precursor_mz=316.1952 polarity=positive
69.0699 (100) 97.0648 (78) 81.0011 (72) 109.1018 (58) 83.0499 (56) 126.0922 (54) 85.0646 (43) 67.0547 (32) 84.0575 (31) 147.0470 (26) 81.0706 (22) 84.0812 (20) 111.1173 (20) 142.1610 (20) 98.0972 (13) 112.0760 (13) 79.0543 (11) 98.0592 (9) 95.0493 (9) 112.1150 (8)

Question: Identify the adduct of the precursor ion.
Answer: [M+H]+
Question: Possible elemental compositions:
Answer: C16H27ClFN3 (+0.5 ppm), C16H29NO3S (+3.5 ppm), C17H22FN5 (+6.3 ppm), C13H27F2NO5 (+7.0 ppm); 13 CHNOPSFCl formulas within 10 ppm
Question: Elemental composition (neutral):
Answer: C16H29NO3S
Question: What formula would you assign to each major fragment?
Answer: 109.1018 C8H13+; 97.0648 C6H9O+; 83.0499 C5H7O+; 81.0011 CH5O2S+; 69.0699 C5H9+
Question: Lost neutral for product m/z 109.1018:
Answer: C8H17NO3S
Question: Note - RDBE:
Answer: 3
Question: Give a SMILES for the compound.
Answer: CC1CCC(CN(C)C(=O)CC2(CS(C)(=O)=O)CC2)CC1
Question: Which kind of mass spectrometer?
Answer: Bruker timsTOF Pro 2
Question: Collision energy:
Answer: 60 eV
